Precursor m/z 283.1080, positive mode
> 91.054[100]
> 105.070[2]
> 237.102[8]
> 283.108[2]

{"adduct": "[M+H]+", "neutral_mass": "282.1004", "candidate_formulas": "C16H14N2O3 (+1.0 ppm), C9H14N8OS (-1.4 ppm), C8H15F5N2O3 (+1.6 ppm), C14H16F2N2S (+1.8 ppm), C10H20Cl2N4O (-2.5 ppm); 17 CHNOPSFCl formulas within 5 ppm", "formula": "C16H14N2O3", "neutral_losses": "CH2O2 (formic acid (or H2O + CO)) to 237.102", "class": "Benzopyrazoles / Indazoles", "smiles": "O=C(O)COc1nn(Cc2ccccc2)c2ccccc12", "name": "bendazac", "instrument": "Orbitrap ID-X", "collision_energy": "NCE 30"}
